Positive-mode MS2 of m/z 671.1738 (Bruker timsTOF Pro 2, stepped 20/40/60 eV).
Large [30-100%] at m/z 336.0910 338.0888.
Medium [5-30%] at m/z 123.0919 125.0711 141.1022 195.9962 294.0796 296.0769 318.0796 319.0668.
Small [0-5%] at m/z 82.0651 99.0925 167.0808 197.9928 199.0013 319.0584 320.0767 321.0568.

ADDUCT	[2M+H]+
FORMULA	C16H15ClFN3O2
FRAGMENTS	336.0910 C16H16ClFN3O2+, 141.1022 C7H13N2O+, 125.0711 C6H9N2O+, 123.0919 C7H11N2+, 99.0925 C5H11N2+
SMILES	O=C1CC2CCC(CN1)N2C(=O)c1[nH]c2ccc(F)cc2c1Cl
